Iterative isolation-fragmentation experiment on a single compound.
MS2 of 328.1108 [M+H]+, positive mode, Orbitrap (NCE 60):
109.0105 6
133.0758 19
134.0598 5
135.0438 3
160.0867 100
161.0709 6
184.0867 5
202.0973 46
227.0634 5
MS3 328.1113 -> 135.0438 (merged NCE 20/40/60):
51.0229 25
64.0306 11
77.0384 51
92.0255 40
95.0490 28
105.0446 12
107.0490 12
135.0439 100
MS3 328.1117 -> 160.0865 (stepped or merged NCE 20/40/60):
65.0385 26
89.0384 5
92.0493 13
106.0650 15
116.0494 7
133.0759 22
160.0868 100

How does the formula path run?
C17H18N3O2S+ -(C8H8O2S)-> C9H10N3+
FORMULA: C17H17N3O2S
SMILES: CC(=O)Nc1ccc(C2=NN(C(C)=O)C(c3cccs3)C2)cc1
